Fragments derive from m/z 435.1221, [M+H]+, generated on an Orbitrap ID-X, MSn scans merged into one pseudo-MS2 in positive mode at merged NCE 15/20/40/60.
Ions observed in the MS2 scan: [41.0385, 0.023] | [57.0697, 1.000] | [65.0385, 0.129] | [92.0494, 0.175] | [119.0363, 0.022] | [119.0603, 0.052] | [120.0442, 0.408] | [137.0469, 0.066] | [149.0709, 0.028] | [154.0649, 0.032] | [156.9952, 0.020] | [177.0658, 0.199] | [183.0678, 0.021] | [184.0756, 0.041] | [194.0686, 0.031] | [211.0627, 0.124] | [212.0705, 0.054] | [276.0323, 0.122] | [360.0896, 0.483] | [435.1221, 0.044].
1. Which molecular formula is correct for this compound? C20H22N2O7S
2. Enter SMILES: CC(C)(C)C(=O)Oc1ccc(S(=O)(=O)Nc2ccccc2C(=O)NCC(=O)O)cc1
3. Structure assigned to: Sivelestat
